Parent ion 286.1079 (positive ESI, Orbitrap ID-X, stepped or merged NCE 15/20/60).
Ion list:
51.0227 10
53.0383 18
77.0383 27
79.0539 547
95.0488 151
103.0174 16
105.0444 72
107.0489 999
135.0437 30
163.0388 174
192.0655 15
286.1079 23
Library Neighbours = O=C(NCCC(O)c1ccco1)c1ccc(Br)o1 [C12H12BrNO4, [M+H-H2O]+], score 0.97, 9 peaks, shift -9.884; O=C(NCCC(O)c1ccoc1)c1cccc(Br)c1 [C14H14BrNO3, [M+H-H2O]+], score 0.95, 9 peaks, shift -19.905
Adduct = [M+H-H2O]+
Formula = C16H17NO5
Fragments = 163.0388 C9H7O3+; 107.0489 C7H7O+; 95.0488 C6H7O+; 79.0539 C6H7+
Smiles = COC(=O)c1ccc(C(=O)NCCC(O)c2ccco2)cc1
